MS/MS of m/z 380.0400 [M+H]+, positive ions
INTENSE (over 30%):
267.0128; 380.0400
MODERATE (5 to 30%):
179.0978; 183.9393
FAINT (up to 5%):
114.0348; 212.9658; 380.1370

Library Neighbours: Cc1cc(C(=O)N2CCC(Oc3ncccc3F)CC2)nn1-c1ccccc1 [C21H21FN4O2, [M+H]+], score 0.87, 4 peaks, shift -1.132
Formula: C16H15BrFN3O2
Groups: amide; pyridine; pyrrolidine; aryl fluoride; aryl bromide
Name: 3-bromo-5-(3-{[(5-fluoropyridin-2-yl)oxy]methyl}pyrrolidine-1-carbonyl)pyridine
Smiles: c1(F)ccc(OCC2CCN(C(=O)c3cncc(Br)c3)C2)nc1
Instrument: Orbitrap ID-X
Collision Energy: 20% (normalized)
